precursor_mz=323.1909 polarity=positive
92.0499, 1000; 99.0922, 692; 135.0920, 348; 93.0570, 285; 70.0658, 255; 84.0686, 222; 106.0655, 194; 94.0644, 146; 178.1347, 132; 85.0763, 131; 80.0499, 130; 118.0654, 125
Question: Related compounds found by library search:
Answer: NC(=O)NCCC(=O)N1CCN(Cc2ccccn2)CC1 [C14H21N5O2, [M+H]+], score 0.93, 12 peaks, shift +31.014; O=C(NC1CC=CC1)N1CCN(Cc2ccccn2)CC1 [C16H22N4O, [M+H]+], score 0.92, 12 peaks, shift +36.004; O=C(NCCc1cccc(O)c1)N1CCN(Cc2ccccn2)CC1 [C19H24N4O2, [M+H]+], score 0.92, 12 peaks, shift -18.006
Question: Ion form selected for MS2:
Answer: [M+H]+
Question: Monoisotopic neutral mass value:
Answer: 322.1827
Question: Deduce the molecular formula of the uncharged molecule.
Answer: C16H26N4OS
Question: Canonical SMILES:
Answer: CCC(CSC)NC(=O)N1CCN(Cc2ccccn2)CC1
Question: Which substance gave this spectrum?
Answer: N-[1-(methylsulfanyl)butan-2-yl]-4-[(pyridin-2-yl)methyl]piperazine-1-carboxamide
Question: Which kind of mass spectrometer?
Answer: Bruker timsTOF Pro 2
Question: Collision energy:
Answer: 60 eV
Question: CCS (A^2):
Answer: 174.7
